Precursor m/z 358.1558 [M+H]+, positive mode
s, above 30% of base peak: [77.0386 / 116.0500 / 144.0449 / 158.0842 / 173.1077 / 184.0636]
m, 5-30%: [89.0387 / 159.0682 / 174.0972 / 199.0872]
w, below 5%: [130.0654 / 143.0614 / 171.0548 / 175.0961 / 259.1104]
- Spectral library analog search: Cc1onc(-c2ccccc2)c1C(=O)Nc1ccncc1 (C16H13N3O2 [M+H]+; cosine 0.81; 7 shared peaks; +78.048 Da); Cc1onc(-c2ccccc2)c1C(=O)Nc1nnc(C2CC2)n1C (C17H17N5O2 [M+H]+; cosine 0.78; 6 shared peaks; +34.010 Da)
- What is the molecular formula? C22H19N3O2
- Structural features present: amide; benzene ring; pyridine
- Annotated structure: CCc1cc(NC(=O)c2c(-c3ccccc3)noc2C)c2ccccc2n1
- Instrument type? Bruker timsTOF Pro 2
- Which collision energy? 60 eV
- CCS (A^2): 185.4
